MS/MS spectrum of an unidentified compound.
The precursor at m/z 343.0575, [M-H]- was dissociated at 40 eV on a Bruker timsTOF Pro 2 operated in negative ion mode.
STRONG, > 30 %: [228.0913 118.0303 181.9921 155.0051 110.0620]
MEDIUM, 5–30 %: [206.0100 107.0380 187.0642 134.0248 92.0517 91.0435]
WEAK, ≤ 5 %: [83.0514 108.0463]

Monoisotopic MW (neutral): 344.0642
Which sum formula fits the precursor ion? C14H13F2N2O4S-
Fragment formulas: 206.0100 C7H6F2NO2S-; 181.9921 C7H4NO3S-; 118.0303 C7H4NO-
Proposed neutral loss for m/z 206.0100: C7H7NO2
What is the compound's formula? C14H14F2N2O4S
How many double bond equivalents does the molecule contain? 8
Which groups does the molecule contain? amide, benzene ring
What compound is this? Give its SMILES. Cc1noc(C)c1CC(=O)Nc1ccc(S(=O)(=O)C(F)F)cc1
